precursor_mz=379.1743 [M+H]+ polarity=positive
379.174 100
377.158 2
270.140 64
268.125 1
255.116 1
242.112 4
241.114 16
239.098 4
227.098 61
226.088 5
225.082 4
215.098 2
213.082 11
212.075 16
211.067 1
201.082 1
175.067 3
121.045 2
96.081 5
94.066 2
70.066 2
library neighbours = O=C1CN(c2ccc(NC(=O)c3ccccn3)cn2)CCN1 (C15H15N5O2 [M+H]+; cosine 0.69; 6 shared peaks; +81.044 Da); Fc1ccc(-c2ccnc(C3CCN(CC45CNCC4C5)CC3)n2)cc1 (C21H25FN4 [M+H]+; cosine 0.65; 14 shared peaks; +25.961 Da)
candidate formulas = C19H21F3N4O (+0.7 ppm), C21H27FO3S (+1.4 ppm), C14H28F2O9 (-8.2 ppm); 85 CHNOPSFCl formulas within 10 ppm
formula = C19H21F3N4O
fragments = 270.140 C16H17FN3+; 241.114 C15H14FN2+; 227.098 C14H12FN2+
groups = amide, tertiary amine, benzene ring, piperidine, pyrimidine, aryl fluoride
smiles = O=C(CN1CCC(c2nccc(-c3ccc(F)cc3)n2)CC1)NCC(F)F
instrument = Bruker timsTOF Pro 2
collision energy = stepped 20/40/60 eV
ccs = 192.0
